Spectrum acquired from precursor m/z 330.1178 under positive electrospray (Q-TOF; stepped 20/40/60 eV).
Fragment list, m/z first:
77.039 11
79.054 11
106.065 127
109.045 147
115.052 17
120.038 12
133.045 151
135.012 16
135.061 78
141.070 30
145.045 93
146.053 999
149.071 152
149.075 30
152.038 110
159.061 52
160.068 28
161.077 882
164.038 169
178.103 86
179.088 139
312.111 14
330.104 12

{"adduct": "[M+H]+", "precursor_ion": "C15H21FNO4S+", "fragments": "164.038 C5H10NO3S+, 161.077 C11H10F+, 146.053 C10H7F+, 133.045 C9H6F+, 109.045 C7H6F+", "diagnostic_ions": "109.045 = fluorobenzyl", "formula": "C15H20FNO4S", "smiles": "O=S(=O)(CC)CC(=O)NCC1CCOC1c1ccc(F)cc1", "name": "2-(ethanesulfonyl)-N-{[(2R,3S)-2-(4-fluorophenyl)oxolan-3-yl]methyl}acetamide"}
